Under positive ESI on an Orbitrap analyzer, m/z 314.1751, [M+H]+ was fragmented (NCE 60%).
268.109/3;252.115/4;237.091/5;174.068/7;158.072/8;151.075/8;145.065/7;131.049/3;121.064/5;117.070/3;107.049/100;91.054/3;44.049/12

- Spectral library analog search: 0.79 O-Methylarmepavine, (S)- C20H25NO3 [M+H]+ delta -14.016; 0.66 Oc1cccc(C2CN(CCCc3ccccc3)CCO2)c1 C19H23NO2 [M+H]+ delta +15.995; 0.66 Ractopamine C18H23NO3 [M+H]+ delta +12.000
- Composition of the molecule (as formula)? C19H23NO3
- Give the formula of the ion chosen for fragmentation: C19H24NO3+
- Fragment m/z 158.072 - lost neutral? C8H14NO2
- Anything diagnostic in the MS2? 121.064 = methoxybenzyl; 107.049 = hydroxybenzyl
- Output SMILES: COc1cc2c(cc1OC)C(Cc1ccc(O)cc1)N(C)CC2
- Which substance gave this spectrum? Armepavine
